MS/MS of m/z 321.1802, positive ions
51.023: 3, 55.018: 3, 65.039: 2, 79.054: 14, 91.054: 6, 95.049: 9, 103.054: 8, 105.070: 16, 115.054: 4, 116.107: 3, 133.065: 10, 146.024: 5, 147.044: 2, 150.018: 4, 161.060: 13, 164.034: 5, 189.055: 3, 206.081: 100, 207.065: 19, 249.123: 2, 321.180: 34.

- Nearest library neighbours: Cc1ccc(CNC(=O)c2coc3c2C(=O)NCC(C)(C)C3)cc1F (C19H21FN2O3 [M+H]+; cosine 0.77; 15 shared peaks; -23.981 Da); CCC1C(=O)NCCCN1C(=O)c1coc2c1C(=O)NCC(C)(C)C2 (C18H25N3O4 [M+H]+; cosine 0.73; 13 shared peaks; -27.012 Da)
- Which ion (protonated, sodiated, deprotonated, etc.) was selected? [M+H]+
- Possible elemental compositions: C12H25ClN6O2 (+0.5 ppm), C17H24N2O4 (-2.1 ppm), C16H27F2O2P (+3.9 ppm); 12 CHNOPSFCl formulas within 5 ppm
- Composition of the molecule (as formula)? C17H24N2O4
- What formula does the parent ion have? C17H25N2O4+
- Structure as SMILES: CC1CCOCCN1C(=O)c1coc2c1C(=O)NCC(C)(C)C2
- Name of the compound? 7,7-dimethyl-3-(5-methyl-1,4-oxazepane-4-carbonyl)-4H,5H,6H,7H,8H-furo[3,2-c]azepin-4-one
- Instrument: Orbitrap ID-X, MSn scans merged into one pseudo-MS2
- Energy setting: merged NCE 20/40/45/60
